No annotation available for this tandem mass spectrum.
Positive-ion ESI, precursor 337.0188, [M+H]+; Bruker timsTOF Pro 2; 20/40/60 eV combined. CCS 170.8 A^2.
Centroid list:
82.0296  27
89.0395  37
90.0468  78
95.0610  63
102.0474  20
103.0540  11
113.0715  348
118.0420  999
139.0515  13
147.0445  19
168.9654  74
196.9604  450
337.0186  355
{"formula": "C14H13BrN2O3", "smiles": "N#CCC1(O)CN(C(=O)C2Cc3cc(Br)ccc3O2)C1"}
